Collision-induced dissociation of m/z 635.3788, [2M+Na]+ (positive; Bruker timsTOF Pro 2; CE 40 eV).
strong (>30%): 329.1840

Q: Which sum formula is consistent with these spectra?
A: C17H26N2O3
